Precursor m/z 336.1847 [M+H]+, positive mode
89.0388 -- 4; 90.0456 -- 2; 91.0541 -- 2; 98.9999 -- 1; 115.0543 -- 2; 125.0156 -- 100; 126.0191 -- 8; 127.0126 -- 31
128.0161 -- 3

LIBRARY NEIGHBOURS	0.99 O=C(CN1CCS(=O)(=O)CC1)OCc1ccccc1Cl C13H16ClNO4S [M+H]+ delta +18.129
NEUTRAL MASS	335.1764
FORMULA	C18H26ClN3O
PRECURSOR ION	C18H27ClN3O+
FRAGMENTS	125.0156 C7H6Cl+
DIAGNOSTIC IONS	125.0156 = chlorobenzyl
GROUPS	amide; secondary amine; tertiary amine; benzene ring; piperazine; pyrrolidine; aryl chloride
SMILES	CC(C)(C(=O)N1CCN(C2CCNC2)CC1)c1ccccc1Cl
INSTRUMENT	Bruker timsTOF Pro 2
COLLISION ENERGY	60 eV
CCS	178.0
